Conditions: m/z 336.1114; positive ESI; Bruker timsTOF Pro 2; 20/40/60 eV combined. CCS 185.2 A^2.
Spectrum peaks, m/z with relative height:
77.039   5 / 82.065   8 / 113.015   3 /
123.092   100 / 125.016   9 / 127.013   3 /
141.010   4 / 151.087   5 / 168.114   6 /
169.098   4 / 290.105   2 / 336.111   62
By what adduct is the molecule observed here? [M+H]+
Best-fit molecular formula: C16H18ClN3O3
Propose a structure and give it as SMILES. Cc1nn(C)c(C)c1CC(=O)NC(C(=O)O)c1ccc(Cl)cc1
What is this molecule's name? 2-(4-chlorophenyl)-2-[2-(1,3,5-trimethyl-1H-pyrazol-4-yl)acetamido]acetic acid
